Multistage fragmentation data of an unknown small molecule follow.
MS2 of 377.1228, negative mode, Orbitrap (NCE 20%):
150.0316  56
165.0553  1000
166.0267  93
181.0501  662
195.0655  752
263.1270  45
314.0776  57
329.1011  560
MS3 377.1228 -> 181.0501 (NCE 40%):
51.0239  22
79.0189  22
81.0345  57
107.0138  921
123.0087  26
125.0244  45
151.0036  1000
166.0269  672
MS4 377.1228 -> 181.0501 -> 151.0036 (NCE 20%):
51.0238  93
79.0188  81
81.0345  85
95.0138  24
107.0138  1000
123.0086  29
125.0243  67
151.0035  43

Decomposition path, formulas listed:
C19H21O8- -(C10H12O4)-> C9H9O4- -(C2H6)-> C7H3O4-
1. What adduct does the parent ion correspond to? [M-H]-
2. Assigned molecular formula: C19H22O8
3. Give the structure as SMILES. COC(=O)c1ccc(OC(CO)C(O)c2ccc(O)c(OC)c2)c(OC)c1
